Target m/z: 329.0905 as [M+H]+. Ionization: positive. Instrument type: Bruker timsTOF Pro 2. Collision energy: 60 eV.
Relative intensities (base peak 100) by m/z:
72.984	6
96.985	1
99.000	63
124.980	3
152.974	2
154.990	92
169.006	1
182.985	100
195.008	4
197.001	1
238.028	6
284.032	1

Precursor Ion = C14H18ClN2O5+
Fragments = 238.028 C11H9ClNO3+, 182.985 C8H4ClO3+, 154.990 C7H4ClO2+, 99.000 C5H4Cl+
Formula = C14H17ClN2O5
Rdbe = 7
Smiles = CN(C)CCN(CC(=O)O)C(=O)c1cc(Cl)c2c(c1)OCO2
